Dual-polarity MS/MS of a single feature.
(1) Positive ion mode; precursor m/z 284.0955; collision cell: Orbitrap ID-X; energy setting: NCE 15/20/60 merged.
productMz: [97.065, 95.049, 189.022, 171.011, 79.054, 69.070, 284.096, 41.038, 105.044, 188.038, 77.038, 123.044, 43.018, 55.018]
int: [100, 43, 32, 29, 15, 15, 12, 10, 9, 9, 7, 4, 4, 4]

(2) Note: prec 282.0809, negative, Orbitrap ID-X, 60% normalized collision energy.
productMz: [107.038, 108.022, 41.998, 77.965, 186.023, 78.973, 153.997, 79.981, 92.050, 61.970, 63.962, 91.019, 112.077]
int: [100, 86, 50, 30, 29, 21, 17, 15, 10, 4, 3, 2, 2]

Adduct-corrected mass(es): 283.0882 from 284.0955 as [M+H]+, 283.0882 from 282.0809 as [M-H]-.
1. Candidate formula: C13H17NO4S
2. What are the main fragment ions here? from the [M-H]- precursor, 186.023 C7H8NO3S-, 153.997 C6H4NO2S-, 78.973 HNO2S-, 77.965 NO2S-, 41.998 CNO-
3. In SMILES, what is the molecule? COc1ccccc1S(=O)(=O)NC(=O)C1CC1(C)C
